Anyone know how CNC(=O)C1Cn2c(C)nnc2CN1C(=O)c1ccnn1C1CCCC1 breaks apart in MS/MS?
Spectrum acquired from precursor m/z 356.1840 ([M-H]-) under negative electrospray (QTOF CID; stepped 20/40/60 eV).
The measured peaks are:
1) 67.031 5 (C3H3N2-)
2) 97.041 5 (C4H5N2O-)
3) 125.035 100 (C5H5N2O2-)
4) 163.062 14 (C7H7N4O-)
5) 192.114 9 (C10H14N3O-)
6) 204.114 4 (C11H14N3O-)
7) 220.084 41 (C9H10N5O2-)
8) 261.136 48 (C13H17N4O2-)
